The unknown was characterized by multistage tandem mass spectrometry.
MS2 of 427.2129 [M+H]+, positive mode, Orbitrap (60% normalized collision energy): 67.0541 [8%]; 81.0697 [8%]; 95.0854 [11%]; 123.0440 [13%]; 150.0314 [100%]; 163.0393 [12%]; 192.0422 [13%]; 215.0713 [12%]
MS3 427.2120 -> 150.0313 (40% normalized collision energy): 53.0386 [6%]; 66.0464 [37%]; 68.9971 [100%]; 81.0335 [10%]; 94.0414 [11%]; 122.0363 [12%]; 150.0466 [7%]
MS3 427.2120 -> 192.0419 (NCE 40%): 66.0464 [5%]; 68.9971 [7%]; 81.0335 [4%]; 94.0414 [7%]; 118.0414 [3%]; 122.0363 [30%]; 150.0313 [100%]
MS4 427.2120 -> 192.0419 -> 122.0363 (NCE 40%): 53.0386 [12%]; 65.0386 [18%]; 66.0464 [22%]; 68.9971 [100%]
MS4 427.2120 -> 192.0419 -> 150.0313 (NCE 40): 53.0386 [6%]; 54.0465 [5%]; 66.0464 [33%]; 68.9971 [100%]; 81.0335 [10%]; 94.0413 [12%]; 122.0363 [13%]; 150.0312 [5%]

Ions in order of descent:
C25H31O6+ -(C17H25O3)-> C8H6O3+
C25H31O6+ -(C15H23O2)-> C10H8O4+ -(C3H2O2)-> C7H6O2+
C25H31O6+ -(C15H23O2)-> C10H8O4+ -(C2H2O)-> C8H6O3+
{"formula": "C25H30O6", "class": "Phenylpropanoids and polyketides > Isocoumarins and derivatives", "smiles": "CCCCCc1cc2cc(O)cc(Oc3c(O)cc(O)cc3CCCCC)c2c(=O)o1"}
